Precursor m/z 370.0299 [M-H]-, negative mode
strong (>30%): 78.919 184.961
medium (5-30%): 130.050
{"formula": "C15H18BrNO5", "smiles": "Cc1ccc(OC(C)C(=O)N2CCOC(C(=O)O)C2)c(Br)c1", "instrument": "Bruker timsTOF Pro 2", "collision_energy": "40 eV", "ccs": "178.8"}
